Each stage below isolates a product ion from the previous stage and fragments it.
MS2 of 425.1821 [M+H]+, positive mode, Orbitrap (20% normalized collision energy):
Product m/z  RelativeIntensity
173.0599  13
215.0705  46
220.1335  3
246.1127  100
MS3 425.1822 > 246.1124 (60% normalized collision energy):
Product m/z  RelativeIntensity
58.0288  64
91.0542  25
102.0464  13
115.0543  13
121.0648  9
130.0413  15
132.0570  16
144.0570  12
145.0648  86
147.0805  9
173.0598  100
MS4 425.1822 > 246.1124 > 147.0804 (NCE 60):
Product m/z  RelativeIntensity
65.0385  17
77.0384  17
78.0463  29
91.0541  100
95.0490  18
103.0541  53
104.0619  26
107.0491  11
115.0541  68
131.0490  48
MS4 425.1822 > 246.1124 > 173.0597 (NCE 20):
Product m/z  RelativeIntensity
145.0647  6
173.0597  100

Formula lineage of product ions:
C22H25N4O5+ -(C8H9N3O2)-> C14H16NO3+ -(C4H5NO2)-> C10H11O+
C22H25N4O5+ -(C8H9N3O2)-> C14H16NO3+ -(C3H7NO)-> C11H9O2+
{"formula": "C22H24N4O5", "smiles": "COc1ccc(C2C(C(=O)Nc3cccc(C(=O)NC(N)=O)c3)CCC(=O)N2C)cc1"}
